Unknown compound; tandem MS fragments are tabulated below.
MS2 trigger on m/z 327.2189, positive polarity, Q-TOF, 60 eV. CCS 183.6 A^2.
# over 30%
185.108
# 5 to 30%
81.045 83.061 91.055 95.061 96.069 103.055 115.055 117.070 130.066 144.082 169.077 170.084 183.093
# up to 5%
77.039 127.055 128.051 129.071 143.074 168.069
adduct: [M+H]+
formula: C19H26N4O
smiles: CN(CC1CCC1)C(=O)NC(Cc1nccn1C)c1ccccc1
